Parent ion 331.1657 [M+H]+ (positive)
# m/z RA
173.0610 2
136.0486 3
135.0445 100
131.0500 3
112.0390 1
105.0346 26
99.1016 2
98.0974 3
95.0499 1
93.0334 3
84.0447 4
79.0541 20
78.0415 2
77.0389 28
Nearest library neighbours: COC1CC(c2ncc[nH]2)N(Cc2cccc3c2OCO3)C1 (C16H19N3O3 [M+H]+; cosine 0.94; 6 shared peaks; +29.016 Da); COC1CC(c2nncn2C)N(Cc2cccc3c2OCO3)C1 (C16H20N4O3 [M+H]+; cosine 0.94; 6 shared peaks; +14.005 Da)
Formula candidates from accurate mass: C18H22N2O4 (+1.4 ppm), C15H23FN2O5 (-2.0 ppm), C16H27FN2S2 (-4.7 ppm), C13H22F4N2O3 (+5.4 ppm); 47 CHNOPSFCl formulas within 10 ppm
Give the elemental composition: C18H22N2O4
Deduce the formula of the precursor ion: C18H23N2O4+
Key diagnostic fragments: 77.0389 = phenyl
Elucidated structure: O=C(NCc1cccc2c1OCO2)C1CC(=O)N(C2CCCC2)C1
MS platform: Bruker timsTOF Pro 2
CE: 60 eV
CCS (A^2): 199.9
